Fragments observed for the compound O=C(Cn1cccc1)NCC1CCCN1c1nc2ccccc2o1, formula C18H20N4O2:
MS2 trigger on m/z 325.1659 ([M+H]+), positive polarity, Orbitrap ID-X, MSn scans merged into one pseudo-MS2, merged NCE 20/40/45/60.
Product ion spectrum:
> 30 % at m/z 147.0551; 201.1021; 325.1656.
5–30 % at m/z 65.0385; 80.0492; 95.0490; 173.0709; 218.1289.
